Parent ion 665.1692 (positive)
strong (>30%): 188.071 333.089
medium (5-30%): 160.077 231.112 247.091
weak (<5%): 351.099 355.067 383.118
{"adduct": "[2M+H]+", "neutral_mass": "332.0806", "formula": "C14H15F3N2O2S", "groups": "amide, lactam, thioether, benzene ring, trifluoromethyl", "smiles": "O=C(NCCSC(F)(F)F)c1cccc(N2CCCC2=O)c1", "instrument": "Bruker timsTOF Pro 2", "collision_energy": "stepped 20/40/60 eV", "ccs": "239.6"}
